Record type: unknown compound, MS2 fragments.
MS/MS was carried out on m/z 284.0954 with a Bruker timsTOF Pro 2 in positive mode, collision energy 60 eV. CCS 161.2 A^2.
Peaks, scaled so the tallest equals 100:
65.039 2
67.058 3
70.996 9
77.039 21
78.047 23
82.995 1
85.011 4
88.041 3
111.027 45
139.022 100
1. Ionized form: [M+H]+
2. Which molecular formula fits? C13H17NO4S
3. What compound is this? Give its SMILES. Cc1cc(C(=O)N2CCOC(CC(=O)O)C2)c(C)s1
